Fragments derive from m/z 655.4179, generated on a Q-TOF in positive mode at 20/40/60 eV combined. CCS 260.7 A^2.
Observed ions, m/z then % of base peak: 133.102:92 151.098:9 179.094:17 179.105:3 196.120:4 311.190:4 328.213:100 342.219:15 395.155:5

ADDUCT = [2M+H]+
PRECURSOR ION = C36H51N10O2+
FORMULA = C18H25N5O
RDBE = 9
GROUPS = urea, benzene ring, piperidine
SMILES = Cc1cc(C)c(CNC(=O)N2CCC(c3nnc[nH]3)CC2)c(C)c1
